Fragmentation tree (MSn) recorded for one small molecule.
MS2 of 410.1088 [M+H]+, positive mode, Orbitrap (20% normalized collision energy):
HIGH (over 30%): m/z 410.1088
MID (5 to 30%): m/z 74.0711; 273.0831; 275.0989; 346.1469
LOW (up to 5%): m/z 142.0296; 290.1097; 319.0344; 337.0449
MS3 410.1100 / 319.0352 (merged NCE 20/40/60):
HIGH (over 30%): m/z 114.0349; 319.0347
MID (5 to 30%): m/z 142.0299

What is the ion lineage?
C17H18F2N5O3S+, minus C2H9N3O gives C15H9F2N2O2S+
{"formula": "C17H17F2N5O3S", "class": "Benzene and substituted derivatives / Anilides", "name": "Verubecestat", "smiles": "CN1C(N)=NC(C)(c2cc(NC(=O)c3ccc(F)cn3)ccc2F)CS1(=O)=O"}
